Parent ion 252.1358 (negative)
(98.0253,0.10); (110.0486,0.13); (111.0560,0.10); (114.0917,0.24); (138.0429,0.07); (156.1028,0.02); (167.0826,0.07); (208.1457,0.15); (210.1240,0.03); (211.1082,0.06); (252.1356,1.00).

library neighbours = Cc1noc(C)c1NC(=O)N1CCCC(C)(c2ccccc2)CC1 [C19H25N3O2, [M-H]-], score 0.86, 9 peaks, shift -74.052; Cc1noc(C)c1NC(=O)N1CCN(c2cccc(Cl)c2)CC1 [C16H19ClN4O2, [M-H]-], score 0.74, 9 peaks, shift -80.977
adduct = [M-H]-
candidate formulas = C12H19N3O3 (+1.7 ppm), C7H20ClN7O (+5.1 ppm), C11H24ClNO3 (-5.5 ppm), C10H16FN7 (-8.1 ppm); 9 CHNOPSFCl formulas within 10 ppm
formula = C12H19N3O3
fragments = 208.1457 C11H18N3O-; 114.0917 C6H12NO-; 111.0560 C5H7N2O-; 110.0486 C5H6N2O-; 98.0253 C4H4NO2-
smiles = Cc1noc(C)c1NC(=O)N1CC(C)OC(C)C1
name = N-(3,5-dimethyl-1,2-oxazol-4-yl)-2,6-dimethylmorpholine-4-carboxamide
instrument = Bruker timsTOF Pro 2
collision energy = 20 eV
ccs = 165.8
